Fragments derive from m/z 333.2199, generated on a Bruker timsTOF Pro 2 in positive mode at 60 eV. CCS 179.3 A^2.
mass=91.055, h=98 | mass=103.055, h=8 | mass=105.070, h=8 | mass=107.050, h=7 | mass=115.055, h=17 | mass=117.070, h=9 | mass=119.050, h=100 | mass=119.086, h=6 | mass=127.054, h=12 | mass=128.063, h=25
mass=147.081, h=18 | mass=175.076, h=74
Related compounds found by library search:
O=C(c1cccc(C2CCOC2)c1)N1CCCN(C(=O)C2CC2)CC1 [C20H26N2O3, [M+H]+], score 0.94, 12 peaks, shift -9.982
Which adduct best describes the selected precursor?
[M+H]+
Formula:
C19H28N2O3
Fragment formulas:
175.076 C11H11O2+; 119.050 C8H7O+; 91.055 C7H7+
Which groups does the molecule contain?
amide, alcohol, tertiary amine, benzene ring, pyrrolidine
Can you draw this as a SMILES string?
CC1C(N(C)CCO)CCN1C(=O)c1cccc(C2CCOC2)c1
Identified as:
2-{methyl[(2R,3R)-2-methyl-1-[3-(oxolan-3-yl)benzoyl]pyrrolidin-3-yl]amino}ethan-1-ol
